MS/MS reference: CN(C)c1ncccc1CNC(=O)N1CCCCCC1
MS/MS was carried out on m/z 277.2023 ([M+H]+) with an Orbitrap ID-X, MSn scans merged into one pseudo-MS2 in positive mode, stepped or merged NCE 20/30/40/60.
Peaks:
m/z 135.092 ... 1.00 / 110.060 ... 0.81 / 123.092 ... 0.55 / 65.039 ... 0.43 / 178.098 ... 0.30 / 92.049 ... 0.29 / 55.054 ... 0.26 / 100.112 ... 0.25 / 79.042 ... 0.19 / 108.068 ... 0.12 / 78.034 ... 0.11 / 107.060 ... 0.09.
